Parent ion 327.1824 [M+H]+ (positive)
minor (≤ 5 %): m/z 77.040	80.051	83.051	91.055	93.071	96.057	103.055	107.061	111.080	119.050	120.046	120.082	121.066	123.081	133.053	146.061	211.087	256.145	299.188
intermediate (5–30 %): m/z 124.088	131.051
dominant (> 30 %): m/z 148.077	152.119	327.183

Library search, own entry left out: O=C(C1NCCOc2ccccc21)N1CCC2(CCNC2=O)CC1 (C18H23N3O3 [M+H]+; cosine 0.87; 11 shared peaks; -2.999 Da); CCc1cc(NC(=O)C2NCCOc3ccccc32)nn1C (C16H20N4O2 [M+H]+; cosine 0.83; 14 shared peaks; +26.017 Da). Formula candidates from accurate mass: C15H23FN4O3 (-0.9 ppm), C16H27N2O3P (-2.5 ppm), C18H22N4O2 (+2.6 ppm), C14H27FO7 (+3.2 ppm), C15H26N4O2S (-7.7 ppm); 33 CHNOPSFCl formulas within 10 ppm. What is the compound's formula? C18H22N4O2. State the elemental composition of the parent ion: C18H23N4O2+. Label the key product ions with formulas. 152.119 C8H14N3+; 148.077 C9H10NO+; 131.051 C9H7O+; 124.088 C6H10N3+; 91.055 C7H7+. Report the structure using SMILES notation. CCn1nc(NC(=O)C2NCCOc3ccccc32)cc1C1CC1. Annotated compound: N-(5-cyclopropyl-1-ethyl-1H-pyrazol-3-yl)-2,3,4,5-tetrahydro-1,4-benzoxazepine-5-carboxamide. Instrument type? Bruker timsTOF Pro 2. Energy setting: 20/40/60 eV combined. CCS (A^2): 180.6.
